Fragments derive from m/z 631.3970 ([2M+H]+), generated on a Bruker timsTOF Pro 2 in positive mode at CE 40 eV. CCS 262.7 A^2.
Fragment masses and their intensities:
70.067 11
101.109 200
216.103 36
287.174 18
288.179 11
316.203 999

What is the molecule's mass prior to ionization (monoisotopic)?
315.1947
Top-ranked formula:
C18H25N3O2
Assign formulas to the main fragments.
316.203 C18H26N3O2+, 216.103 C13H14NO2+, 101.109 C5H13N2+
Predicted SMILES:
Cc1ccc(N2CCC(C(=O)N(C)C3CCNC3)C2=O)cc1C
